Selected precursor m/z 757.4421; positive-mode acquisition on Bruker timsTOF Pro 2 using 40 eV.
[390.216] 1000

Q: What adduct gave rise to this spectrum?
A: [2M+Na]+
Q: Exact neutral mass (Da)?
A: 367.2260
Q: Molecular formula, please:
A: C22H29N3O2
Q: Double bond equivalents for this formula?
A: 10
